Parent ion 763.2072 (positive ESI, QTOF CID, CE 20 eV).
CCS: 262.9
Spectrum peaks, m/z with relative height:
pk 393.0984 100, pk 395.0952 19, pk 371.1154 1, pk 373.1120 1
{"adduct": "[2M+Na]+", "formula": "C20H19ClN2O3", "rdbe": "12"}
